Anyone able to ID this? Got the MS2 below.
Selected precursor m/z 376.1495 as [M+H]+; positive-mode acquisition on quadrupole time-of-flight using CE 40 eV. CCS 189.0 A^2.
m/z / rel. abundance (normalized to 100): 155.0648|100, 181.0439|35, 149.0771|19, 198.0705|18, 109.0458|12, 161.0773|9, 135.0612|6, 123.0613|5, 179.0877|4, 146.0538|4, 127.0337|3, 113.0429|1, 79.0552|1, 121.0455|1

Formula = C19H22FN3O2S
Groups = urea, benzene ring, thiazole, aryl fluoride
Smiles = O=C(Nc1nc2c(s1)CCCC2)NC1(c2cccc(F)c2)CCOCC1
